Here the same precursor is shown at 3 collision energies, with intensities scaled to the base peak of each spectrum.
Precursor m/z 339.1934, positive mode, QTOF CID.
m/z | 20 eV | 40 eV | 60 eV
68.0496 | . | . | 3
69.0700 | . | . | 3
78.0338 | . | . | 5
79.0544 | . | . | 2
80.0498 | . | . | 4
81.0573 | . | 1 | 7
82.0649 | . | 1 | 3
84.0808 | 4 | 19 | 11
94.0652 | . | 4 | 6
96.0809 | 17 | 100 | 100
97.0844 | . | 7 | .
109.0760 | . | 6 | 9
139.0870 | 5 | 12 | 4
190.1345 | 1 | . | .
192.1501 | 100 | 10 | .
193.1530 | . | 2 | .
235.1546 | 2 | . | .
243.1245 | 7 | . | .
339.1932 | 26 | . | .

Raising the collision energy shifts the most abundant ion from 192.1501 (C11H18N3+) to 96.0809 (C6H10N+).
ADDUCT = [M+H]+
FRAGMENTS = 192.1501 C11H18N3+, 96.0809 C6H10N+, 84.0808 C5H10N+
FORMULA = C18H22N6O
SMILES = Cc1cc(C)n(CC2CCCN2Cc2nc(-c3ccccn3)no2)n1
